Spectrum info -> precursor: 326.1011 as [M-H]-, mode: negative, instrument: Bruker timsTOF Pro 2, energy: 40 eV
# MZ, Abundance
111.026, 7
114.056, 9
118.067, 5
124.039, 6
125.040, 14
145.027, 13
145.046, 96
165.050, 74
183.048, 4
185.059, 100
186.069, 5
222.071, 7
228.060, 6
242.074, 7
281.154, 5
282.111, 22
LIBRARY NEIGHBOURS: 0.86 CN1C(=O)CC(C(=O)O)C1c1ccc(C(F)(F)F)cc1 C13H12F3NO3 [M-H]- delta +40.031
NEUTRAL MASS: 327.1082
CANDIDATE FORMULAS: C16H16F3NO3 (+0.5 ppm), C22H17NS (+0.6 ppm), C14H18F5NS (+1.1 ppm), C11H19F6NOS (-2.4 ppm), C19H15F2NO2 (+3.9 ppm); 55 CHNOPSFCl formulas within 10 ppm
FORMULA: C16H16F3NO3
FRAGMENTS: 282.111 C15H15F3NO-, 185.059 C10H8F3-, 165.050 C10H7F2-, 145.046 C10H6F-, 145.027 C7H4F3-, 125.040 C10H5-, 124.039 C6H6NO2-, 114.056 C5H8NO2-
SMILES: O=C(O)C1CCN(C(=O)C2CC2c2ccc(C(F)(F)F)cc2)C1
